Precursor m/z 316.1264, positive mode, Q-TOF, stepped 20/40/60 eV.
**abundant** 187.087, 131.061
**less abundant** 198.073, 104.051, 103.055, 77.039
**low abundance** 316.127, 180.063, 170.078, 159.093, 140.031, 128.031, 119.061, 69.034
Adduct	[M+H]+
Neutral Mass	315.1183
Precursor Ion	C17H16F2N3O+
Fragments	198.073 C10H10F2NO+, 187.087 C11H11N2O+, 180.063 C10H8F2N+, 170.078 C9H10F2N+, 140.031 C7H4F2N+, 131.061 C8H7N2+, 69.034 C4H5O+
Formula	C17H15F2N3O
Rdbe	11
Groups	amide, benzene ring, pyrazole, aryl fluoride
Smiles	CC(Cn1ncc2ccccc21)C(=O)Nc1ccc(F)cc1F
Name	N-(2,4-difluorophenyl)-3-(1H-indazol-1-yl)-2-methylpropanamide
